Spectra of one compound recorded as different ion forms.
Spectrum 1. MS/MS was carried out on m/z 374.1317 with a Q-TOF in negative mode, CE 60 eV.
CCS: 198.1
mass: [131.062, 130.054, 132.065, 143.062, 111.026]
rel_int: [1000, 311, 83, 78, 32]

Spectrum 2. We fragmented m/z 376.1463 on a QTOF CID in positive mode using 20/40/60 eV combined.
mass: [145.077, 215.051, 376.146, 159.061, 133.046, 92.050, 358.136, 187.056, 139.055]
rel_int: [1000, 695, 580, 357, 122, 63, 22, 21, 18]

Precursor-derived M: 375.1390 from 374.1317 as [M-H]-; 375.1390 from 376.1463 as [M+H]+.
Question: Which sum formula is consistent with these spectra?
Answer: C22H18FN3O2
Question: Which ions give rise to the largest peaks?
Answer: from the [M-H]- precursor, 143.062 C9H7N2-; 131.062 C8H7N2-; 111.026 C6H4FO-
Question: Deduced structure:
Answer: O=C(NCCc1nc2ccccc2[nH]1)c1ccc(Oc2ccc(F)cc2)cc1
